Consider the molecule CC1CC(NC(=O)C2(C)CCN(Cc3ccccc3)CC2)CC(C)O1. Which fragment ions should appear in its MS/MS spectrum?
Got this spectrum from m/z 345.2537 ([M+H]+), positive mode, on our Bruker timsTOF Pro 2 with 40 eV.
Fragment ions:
over 30%: [91.054 [C7H7+]]
5 to 30%: [96.081 [C6H10N+]	126.092 [C7H12NO+]	188.144 [C13H18N+]	216.139 [C14H18NO+]	253.192 [C14H25N2O2+]	345.255 [C21H33N2O2+]]
up to 5%: [111.081 [C7H11O+]	238.181 [C14H24NO2+]]
Collision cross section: 196.7
